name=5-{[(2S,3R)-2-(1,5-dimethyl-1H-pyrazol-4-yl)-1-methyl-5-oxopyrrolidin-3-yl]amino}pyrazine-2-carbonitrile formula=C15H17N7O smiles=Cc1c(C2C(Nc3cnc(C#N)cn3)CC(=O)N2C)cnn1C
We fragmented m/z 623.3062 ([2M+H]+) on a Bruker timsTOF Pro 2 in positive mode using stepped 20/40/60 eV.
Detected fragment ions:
- LARGE (above 30% of base peak): 216.0890 [C10H10N5O+], 281.1152 [C14H13N6O+], 312.1571 [C15H18N7O+]
- MEDIUM (5-30%): 97.0765 [C5H9N2+], 185.0463 [C9H5N4O+], 253.1196 [C13H13N6+]
- SMALL (below 5%): 192.1132 [C10H14N3O+]
CCS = 281.8
